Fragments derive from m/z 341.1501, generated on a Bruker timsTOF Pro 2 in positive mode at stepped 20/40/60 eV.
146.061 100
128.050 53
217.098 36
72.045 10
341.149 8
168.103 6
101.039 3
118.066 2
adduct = [M+H]+
formula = C19H20N2O4
precursor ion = C19H21N2O4+
fragments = 217.098 C12H13N2O2+; 168.103 C9H14NO2+; 146.061 C9H8NO+; 128.050 C9H6N+; 72.045 C3H6NO+
name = N-[2-(4-methoxyphenoxy)ethyl]-2-oxo-1,2,3,4-tetrahydroquinoline-4-carboxamide
smiles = COc1ccc(OCCNC(=O)C2CC(=O)Nc3ccccc32)cc1
